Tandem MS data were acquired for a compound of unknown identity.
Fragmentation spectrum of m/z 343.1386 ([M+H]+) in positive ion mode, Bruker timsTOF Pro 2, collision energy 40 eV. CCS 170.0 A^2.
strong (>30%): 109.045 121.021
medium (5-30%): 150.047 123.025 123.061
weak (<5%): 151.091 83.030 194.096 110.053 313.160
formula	C15H17F3N4O2
groups	urea; benzene ring; aryl fluoride
smiles	Fc1ccc(C(C)(C)CNC(=O)NCc2nc(C(F)F)no2)cc1
name	3-{[3-(difluoromethyl)-1,2,4-oxadiazol-5-yl]methyl}-1-[2-(4-fluorophenyl)-2-methylpropyl]urea
